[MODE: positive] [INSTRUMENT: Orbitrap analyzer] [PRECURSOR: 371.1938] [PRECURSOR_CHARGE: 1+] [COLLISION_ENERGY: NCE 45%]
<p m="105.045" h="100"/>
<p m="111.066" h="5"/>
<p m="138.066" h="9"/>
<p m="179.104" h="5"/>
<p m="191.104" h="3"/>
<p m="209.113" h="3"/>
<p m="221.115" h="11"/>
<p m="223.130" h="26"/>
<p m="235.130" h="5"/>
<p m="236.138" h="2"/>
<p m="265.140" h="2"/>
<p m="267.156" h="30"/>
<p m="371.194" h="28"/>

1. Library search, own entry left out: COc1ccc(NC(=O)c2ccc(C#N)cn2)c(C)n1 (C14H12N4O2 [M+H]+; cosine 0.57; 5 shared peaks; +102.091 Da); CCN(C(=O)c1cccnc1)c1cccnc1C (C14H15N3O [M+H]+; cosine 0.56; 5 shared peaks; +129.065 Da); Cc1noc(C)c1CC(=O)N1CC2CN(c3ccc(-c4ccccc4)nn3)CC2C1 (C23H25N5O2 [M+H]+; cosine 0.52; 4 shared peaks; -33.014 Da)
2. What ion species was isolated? [M+H]+
3. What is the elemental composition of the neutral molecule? C17H22N8O2
4. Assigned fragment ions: 267.156 C11H19N6O2+, 223.130 C9H15N6O+, 105.045 C6H5N2+
5. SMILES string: C(=NNc1nc(N2CCOCC2)nc(N2CCOCC2)n1)c1ccccn1
